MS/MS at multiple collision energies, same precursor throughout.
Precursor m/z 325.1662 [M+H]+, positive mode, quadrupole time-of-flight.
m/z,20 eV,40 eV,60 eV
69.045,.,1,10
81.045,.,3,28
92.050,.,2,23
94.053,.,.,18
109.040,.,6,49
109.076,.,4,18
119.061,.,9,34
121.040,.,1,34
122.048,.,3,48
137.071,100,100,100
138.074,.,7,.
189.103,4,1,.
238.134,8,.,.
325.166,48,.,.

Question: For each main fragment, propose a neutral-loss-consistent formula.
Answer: 137.071 C7H9N2O+; 122.048 C6H6N2O+; 121.040 C6H5N2O+; 119.061 C7H7N2+; 109.076 C6H9N2+; 94.053 C5H6N2+; 92.050 C6H6N+; 69.045 C3H5N2+
Question: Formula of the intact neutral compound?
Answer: C18H20N4O2
Question: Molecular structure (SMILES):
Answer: [nH]1ncc(C(=O)N2CCOC(c3cccc(C#N)c3)C2)c1C(C)C
